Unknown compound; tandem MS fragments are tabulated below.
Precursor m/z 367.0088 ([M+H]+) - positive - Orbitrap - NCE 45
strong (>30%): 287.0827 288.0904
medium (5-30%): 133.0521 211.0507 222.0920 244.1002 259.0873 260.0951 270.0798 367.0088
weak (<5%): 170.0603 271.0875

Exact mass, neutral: 366.0004
Molecular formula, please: C18H11BrN2O2
Ring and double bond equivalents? 14
Which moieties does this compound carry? phenol; nitrile; benzene ring; pyridine; aryl bromide
Structure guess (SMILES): N#Cc1c(-c2ccccc2)cc(-c2cc(Br)ccc2O)[nH]c1=O
Proposed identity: TCS PIM-1 1
